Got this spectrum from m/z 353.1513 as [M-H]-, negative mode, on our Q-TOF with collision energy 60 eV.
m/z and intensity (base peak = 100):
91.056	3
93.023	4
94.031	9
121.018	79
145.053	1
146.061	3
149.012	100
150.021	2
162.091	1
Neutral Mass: 354.1580
Precursor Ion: C20H21N2O4-
Fragments: 149.012 C7H3NO3-, 121.018 C6H3NO2-, 94.031 C5H4NO-
Formula: C20H22N2O4
Rdbe: 11
Groups: amide; benzene ring
Smiles: CCN(CC(=O)Nc1ccc2c(c1)OCCO2)C(=O)c1cccc(C)c1
